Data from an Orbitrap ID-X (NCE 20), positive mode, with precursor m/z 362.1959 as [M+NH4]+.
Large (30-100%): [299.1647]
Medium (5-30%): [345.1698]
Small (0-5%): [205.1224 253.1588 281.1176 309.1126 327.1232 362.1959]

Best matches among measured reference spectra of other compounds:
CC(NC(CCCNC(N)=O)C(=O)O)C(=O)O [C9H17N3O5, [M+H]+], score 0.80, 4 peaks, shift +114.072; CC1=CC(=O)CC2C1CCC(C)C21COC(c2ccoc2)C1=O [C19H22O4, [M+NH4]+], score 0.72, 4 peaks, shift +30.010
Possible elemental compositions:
C20H24O5 (-0.9 ppm), C15H24F4O4 (+2.9 ppm), C17H25FO6 (-4.2 ppm); 28 CHNOPSFCl formulas within 5 ppm
Deduce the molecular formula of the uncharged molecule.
C20H24O5
Any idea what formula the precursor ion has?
C20H28NO5+
Hydrogen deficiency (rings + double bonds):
9
Chemotaxonomic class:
Lactones / Delta valerolactones
Contained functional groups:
lactone, furan
Structure, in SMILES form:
C1(=O)OC23CCC1(C)C2(C)CCC(C)C31CC(c2ccoc2)OC1=O
Known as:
Isochiliolide lactone
